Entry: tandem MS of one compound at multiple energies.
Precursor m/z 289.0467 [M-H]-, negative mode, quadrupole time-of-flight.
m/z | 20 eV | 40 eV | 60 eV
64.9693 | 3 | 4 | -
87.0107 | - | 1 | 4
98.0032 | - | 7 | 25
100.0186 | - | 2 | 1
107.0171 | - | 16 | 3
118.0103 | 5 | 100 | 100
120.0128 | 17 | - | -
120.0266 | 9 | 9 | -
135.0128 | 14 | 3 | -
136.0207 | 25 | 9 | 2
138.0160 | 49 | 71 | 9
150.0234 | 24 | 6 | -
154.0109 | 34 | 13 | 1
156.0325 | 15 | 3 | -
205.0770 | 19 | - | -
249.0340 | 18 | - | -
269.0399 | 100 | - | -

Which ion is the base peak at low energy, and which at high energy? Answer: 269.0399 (C11H10FN2O3S-) and 118.0103 (C7HFN-), respectively.
Fragments: 269.0399 C11H10FN2O3S-, 249.0340 C11H9N2O3S-, 150.0234 C4H8NO3S-, 138.0160 C7H2F2N-, 135.0128 C4H7O3S-, 120.0128 C3H6NO2S-, 118.0103 C7HFN-, 107.0171 C3H7O2S-
Formula: C11H12F2N2O3S
Smiles: CCC(CO)NS(=O)(=O)c1c(F)cc(C#N)cc1F
